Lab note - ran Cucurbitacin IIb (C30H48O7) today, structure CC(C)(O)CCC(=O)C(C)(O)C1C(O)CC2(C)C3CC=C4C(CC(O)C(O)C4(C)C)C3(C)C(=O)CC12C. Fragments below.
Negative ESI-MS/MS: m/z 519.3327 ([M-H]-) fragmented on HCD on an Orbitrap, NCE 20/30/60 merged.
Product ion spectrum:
strong (>30%): 387.256 501.322 137.096 59.013
medium (5-30%): 327.195 519.333 129.091 353.212
